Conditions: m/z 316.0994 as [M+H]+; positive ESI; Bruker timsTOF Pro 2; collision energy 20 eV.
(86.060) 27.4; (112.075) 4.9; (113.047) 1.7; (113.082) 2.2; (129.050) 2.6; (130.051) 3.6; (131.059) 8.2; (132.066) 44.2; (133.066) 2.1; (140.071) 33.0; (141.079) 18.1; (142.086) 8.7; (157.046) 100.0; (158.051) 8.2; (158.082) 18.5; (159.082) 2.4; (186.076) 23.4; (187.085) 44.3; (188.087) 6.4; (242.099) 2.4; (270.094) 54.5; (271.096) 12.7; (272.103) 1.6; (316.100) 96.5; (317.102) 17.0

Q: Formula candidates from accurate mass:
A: C11H18N5O2PS (+0.8 ppm), C14H15F2NO5 (+0.9 ppm), C10H20ClFN3O3P (+2.0 ppm), C12H14F5NO3 (+8.7 ppm), C7H16Cl2FN9 (+10.0 ppm); 50 CHNOPSFCl formulas within 10 ppm
Q: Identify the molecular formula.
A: C14H15F2NO5
Q: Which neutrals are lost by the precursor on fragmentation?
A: CH2O2 (formic acid (or H2O + CO)) to 270.094
Q: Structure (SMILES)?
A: CC(Oc1ccc(F)c(F)c1)C(=O)N1CCOC(C(=O)O)C1
Q: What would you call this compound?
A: 4-[2-(3,4-difluorophenoxy)propanoyl]morpholine-2-carboxylic acid
